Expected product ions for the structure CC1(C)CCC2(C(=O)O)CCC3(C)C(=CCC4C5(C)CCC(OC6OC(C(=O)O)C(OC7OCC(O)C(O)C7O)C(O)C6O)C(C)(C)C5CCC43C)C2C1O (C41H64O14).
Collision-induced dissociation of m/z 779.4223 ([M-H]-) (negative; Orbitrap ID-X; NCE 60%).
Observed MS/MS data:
Strong, over 30%: 59.0135	71.0135	85.0291 | Medium, 5 to 30%: 89.0240	95.0136	113.0242 | Weak, up to 5%: 57.0342
